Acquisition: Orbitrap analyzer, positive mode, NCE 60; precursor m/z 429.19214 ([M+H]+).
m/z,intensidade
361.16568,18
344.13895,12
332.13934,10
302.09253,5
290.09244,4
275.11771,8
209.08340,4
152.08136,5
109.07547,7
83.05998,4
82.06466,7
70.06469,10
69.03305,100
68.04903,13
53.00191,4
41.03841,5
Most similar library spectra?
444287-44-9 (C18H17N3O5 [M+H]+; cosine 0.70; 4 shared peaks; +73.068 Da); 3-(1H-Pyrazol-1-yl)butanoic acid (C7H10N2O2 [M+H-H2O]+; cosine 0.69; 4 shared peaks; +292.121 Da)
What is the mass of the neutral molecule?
428.1848
Possible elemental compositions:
C25H24N4O3 (+0.1 ppm), C14H29FN6O6S (-1.1 ppm), C18H30ClN6O2P (-1.8 ppm), C19H30Cl2N6O (-2.2 ppm), C12H28F4N6O4S (+4.6 ppm); 76 CHNOPSFCl formulas within 5 ppm
State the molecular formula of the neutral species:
C25H24N4O3
Marker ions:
70.06469 = pyrrolinium (proline/pyrrolidine immonium)
Identify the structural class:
Organoheterocyclic compounds > Benzofurans > Phenylbenzofurans
Write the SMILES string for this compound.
O=C(C1CC1)N1CCC(Cc2n[nH]c(=O)n2-c2ccc(-c3ccc4occc4c3)cc2)C1
